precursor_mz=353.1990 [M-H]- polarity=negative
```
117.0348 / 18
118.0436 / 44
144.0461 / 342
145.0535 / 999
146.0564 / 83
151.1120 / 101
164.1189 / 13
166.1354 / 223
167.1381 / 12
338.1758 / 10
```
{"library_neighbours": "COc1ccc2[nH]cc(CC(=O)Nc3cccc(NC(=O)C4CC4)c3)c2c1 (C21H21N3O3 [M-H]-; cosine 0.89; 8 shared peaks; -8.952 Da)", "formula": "C20H26N4O2", "rdbe": "10", "groups": "amide, methoxy, benzene ring, indole, pyrazole", "smiles": "COc1ccc2[nH]cc(CC(=O)Nc3cc(CCC(C)C)nn3C)c2c1", "instrument": "Bruker timsTOF Pro 2", "collision_energy": "40 eV", "ccs": "195.4"}
